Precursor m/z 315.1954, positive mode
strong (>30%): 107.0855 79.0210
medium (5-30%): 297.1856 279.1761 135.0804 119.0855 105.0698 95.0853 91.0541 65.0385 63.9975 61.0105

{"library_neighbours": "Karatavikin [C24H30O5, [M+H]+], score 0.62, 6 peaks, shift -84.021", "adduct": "[M+H-2H2O]+", "neutral_mass": "350.2093", "formula": "C20H30O5", "fragments": "135.0804 C9H11O+; 107.0855 C8H11+; 105.0698 C8H9+; 91.0541 C7H7+; 65.0385 C5H5+", "class": "Prenol lipids / Diterpenoids", "groups": "ketone, alcohol", "smiles": "C=C1C(=O)C23C(O)CC4C(C)(C)CCC(O)C4(CO)C2CCC1C3O", "name": "kamebakaurin", "main_family": "Lamiaceae", "instrument": "Orbitrap ID-X, MSn scans merged into one pseudo-MS2", "collision_energy": "NCE 20/30/40/60 merged"}
